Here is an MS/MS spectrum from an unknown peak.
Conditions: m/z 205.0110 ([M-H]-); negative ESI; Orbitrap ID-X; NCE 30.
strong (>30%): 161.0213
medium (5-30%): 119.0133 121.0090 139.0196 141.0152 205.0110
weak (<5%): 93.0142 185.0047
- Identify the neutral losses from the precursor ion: CO2 (carbon dioxide) to 161.0213
- What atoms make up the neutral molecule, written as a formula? C8H5F3O3
- SMILES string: O=C(O)c1ccc(C(F)(F)F)c(O)c1
